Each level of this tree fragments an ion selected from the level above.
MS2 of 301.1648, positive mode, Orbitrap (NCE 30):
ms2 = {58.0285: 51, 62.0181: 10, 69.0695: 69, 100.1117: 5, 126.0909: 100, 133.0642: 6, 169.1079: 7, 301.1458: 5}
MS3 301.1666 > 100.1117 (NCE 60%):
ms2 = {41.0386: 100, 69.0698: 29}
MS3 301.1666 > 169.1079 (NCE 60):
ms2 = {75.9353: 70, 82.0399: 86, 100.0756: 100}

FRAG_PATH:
C16H21N4O2+ -(C10H7N3O2)-> C6H14N+
C16H21N4O2+ -(C9H8O)-> C7H13N4O+
What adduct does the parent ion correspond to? [M+H]+. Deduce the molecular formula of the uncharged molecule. C16H20N4O2. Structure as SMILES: c1ccccc1-c1nc(CNC(=O)N(C)C2CCCC2)no1.
